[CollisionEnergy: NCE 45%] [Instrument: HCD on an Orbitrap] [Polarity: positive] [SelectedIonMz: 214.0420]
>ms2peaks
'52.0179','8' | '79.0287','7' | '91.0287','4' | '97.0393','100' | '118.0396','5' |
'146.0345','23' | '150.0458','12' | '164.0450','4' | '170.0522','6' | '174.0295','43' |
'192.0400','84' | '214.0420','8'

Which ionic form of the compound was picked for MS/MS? [M+H]+
What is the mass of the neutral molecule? 213.0350
Write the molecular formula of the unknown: C8H5F2N3O2
Which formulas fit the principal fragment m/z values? 174.0295 C8H4N3O2+; 170.0522 C7H6F2N3+; 164.0450 C7H6N3O2+; 150.0458 C7H5FN3+; 146.0345 C7H4N3O+; 118.0396 C6H4N3+
Which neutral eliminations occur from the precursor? CO2 (carbon dioxide) to 170.0522
What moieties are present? carboxylic acid; imidazole
SMILES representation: O=C(O)c1c(C(F)F)nc2cnccn12
